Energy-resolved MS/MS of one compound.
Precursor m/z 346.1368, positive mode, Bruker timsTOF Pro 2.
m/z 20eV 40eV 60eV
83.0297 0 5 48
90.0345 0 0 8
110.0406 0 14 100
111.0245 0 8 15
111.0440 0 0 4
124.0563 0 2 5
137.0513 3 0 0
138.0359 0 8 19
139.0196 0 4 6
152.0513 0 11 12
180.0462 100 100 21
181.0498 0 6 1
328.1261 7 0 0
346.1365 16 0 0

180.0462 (C9H7FNO2+) dominates at low energy and 110.0406 (C6H5FN+) at high energy.
{"adduct": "[M+H]+", "fragments": "180.0462 C9H7FNO2+; 110.0406 C6H5FN+", "formula": "C18H17F2N3O2", "smiles": "CC(=O)Nc1ccc(F)c(C(=O)Nc2c(F)cccc2NC2CC2)c1"}
